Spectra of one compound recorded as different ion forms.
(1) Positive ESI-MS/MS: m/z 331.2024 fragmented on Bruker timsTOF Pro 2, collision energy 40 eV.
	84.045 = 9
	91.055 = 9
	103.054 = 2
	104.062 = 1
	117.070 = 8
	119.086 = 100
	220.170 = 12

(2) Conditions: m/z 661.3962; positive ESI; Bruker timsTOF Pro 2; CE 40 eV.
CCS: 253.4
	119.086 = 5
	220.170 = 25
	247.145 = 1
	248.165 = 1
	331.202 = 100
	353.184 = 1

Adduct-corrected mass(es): 330.1951 from 331.2024 as [M+H]+, 330.1945 from 661.3962 as [2M+H]+.
What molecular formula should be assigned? C19H26N2O3. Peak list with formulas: from the [M+H]+ precursor, 220.170 C14H22NO+, 119.086 C9H11+, 117.070 C9H9+, 91.055 C7H7+, 84.045 C4H6NO+. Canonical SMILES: Cc1ccc(CCN(CC2CCCO2)C(=O)C2CCC(=O)N2)cc1.
